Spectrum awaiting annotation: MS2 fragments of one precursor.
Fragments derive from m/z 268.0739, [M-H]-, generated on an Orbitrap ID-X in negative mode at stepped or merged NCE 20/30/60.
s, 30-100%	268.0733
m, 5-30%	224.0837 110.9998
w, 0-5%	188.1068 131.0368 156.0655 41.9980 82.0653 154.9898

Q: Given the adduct [M-H]-, what is the neutral mass? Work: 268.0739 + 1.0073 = 269.0812 Da.
Formula: C13H16ClNO3, -2.6 ppm, RDBE 6 (one of 11 candidates at 5 ppm).
Peak-by-peak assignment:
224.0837 C12H15ClNO-, loss of carbon dioxide (CO2)
188.1068 C12H14NO-, loss of CHClO2
110.9998 C6H4Cl-, loss of C7H11NO3
Interpreted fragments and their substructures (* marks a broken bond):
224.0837 *C(CC(C)C)NC(=O)c1ccccc1Cl
188.1068 *c1ccccc1C(=O)NC(*)CC(C)C
110.9998 *c1ccccc1Cl
Structure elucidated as CC(C)CC(NC(=O)c1ccccc1Cl)C(=O)O; its formula is C13H16ClNO3.
